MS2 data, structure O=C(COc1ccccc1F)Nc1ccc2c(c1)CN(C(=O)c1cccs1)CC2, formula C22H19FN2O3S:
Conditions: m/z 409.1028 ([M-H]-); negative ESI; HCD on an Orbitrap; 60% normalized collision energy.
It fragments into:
mz,intensity,formula
82.996,138,C4H3S-
111.025,999,C6H4FO-
192.081,65,C14H10N-
194.097,142,C14H12N-
212.087,40,C14H11FN-
